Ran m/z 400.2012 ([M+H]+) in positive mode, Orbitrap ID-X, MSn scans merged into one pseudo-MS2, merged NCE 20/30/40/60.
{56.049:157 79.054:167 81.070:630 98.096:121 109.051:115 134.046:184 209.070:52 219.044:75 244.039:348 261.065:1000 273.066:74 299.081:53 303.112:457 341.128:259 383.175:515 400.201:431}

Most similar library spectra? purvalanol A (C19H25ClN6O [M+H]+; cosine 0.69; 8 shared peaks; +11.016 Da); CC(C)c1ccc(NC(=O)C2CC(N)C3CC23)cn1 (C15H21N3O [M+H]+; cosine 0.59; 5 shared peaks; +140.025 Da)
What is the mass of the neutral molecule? 399.1938
Candidate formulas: C20H26ClN7 (+0.3 ppm), C17H35ClNO5P (-0.5 ppm), C16H31ClFN3O5 (+0.7 ppm), C19H30ClF4NO (-3.2 ppm); 42 CHNOPSFCl formulas within 5 ppm
Molecular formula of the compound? C20H26ClN7
What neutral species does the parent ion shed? H3N (ammonia) to 383.175
Report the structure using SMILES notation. CC(C)n1cnc2c(Nc3cccc(Cl)c3)nc(NC3CCCCC3N)nc21
